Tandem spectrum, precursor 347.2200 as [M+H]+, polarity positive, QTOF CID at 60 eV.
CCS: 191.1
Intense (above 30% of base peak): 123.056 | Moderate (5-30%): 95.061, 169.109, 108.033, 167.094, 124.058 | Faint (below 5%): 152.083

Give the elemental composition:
C17H26N6O2
Tentative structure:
CCc1c(C(=O)N2CCC(c3nc(=O)[nH][nH]3)CC2)cnn1C(C)(C)C
